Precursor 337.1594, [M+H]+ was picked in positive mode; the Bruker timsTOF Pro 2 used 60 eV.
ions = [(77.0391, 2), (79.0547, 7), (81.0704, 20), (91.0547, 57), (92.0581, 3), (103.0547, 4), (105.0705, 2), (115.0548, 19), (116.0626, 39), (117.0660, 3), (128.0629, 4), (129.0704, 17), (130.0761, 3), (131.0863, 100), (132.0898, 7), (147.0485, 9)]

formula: C17H24N2O3S
fragments: 147.0485 C6H11O2S+, 131.0863 C10H11+, 129.0704 C10H9+, 116.0626 C9H8+, 115.0548 C9H7+, 91.0547 C7H7+, 81.0704 C6H9+, 79.0547 C6H7+
diagnostic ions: 91.0547 = benzyl/tropylium, 77.0391 = phenyl
groups: sulfone; urea; benzene ring
smiles: O=C(NCc1ccc2c(c1)CCC2)NCC1CCS(=O)(=O)CC1
name: 3-[(2,3-dihydro-1H-inden-5-yl)methyl]-1-[(1,1-dioxo-1lambda6-thian-4-yl)methyl]urea
